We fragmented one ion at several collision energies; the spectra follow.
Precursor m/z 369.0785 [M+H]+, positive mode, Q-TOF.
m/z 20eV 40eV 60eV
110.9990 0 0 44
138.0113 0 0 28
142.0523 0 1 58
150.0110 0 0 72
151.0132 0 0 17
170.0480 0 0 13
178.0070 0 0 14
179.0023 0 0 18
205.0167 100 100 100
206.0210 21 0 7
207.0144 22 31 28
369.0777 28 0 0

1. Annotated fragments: 205.0167 C10H6ClN2O+, 110.9990 C6H4Cl+
2. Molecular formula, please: C15H17ClN4O3S
3. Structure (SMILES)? CS(=O)(=O)NC1CCN(C(=O)c2cnn(-c3ccc(Cl)cc3)c2)C1
